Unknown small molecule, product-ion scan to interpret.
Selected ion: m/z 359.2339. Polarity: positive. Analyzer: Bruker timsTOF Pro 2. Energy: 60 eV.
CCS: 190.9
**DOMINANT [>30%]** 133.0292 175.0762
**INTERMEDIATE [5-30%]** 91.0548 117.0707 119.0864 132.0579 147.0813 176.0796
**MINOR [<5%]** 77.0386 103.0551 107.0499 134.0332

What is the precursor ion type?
[M+H]+
State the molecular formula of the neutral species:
C21H30N2O3
Identify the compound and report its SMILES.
C1CC(N2CCCOCC2)CCN1C(=O)c1ccc2c(c1)CC(C)(C)O2
